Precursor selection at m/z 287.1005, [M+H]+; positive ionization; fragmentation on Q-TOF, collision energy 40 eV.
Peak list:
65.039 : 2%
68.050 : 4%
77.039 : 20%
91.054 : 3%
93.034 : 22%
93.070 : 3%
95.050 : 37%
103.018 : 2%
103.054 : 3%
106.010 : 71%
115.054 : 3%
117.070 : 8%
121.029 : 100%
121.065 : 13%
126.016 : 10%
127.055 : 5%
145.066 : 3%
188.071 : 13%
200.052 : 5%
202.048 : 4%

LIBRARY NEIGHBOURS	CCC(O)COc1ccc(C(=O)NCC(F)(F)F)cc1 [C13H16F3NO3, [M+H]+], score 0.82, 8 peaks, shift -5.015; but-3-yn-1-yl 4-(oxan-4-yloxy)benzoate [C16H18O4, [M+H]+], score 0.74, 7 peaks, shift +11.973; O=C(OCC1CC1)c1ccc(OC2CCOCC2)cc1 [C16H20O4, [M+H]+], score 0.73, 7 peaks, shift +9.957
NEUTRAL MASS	286.0929
FORMULA	C13H13F3N2O2
FRAGMENTS	121.029 C7H5O2+; 106.010 C3H2F2NO+; 95.050 C6H7O+
SMILES	N#CCCCOc1ccc(C(=O)NCC(F)(F)F)cc1
